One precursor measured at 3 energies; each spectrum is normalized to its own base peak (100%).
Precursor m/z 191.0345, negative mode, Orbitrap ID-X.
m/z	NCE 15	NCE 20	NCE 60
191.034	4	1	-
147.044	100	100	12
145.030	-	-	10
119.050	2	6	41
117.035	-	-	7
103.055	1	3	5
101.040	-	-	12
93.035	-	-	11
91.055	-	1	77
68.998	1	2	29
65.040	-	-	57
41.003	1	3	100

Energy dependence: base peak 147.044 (C9H7O2-) at low CE -> 41.003 (C2HO-) at high CE.
Determine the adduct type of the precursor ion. [M-H]-. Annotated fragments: 147.044 C9H7O2-; 145.030 C9H5O2-; 119.050 C8H7O-; 101.040 C8H5-; 93.035 C6H5O-; 91.055 C7H7-; 68.998 C3HO2-; 65.040 C5H5-. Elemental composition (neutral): C10H8O4. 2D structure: c12c(O)cccc1C=C(C(=O)O)CO2. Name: 8-hydroxy-2H-chromene-3-carboxylic acid.
